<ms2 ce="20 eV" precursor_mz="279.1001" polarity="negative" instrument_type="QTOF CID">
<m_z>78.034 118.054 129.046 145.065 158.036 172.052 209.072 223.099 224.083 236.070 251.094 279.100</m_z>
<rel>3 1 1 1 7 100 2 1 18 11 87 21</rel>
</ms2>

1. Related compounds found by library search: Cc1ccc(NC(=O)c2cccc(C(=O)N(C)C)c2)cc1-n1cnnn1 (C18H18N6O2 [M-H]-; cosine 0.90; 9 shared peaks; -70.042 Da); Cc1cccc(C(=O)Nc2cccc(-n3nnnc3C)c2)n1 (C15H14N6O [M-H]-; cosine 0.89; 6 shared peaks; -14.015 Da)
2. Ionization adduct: [M-H]-
3. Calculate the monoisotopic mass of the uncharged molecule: 280.1073
4. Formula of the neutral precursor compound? C14H12N6O
5. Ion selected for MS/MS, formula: C14H11N6O-
6. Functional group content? amide, benzene ring, pyridine
7. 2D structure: Cc1ccc(NC(=O)c2ccncc2)cc1-n1cnnn1
8. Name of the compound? N-[4-methyl-3-(1H-1,2,3,4-tetrazol-1-yl)phenyl]pyridine-4-carboxamide
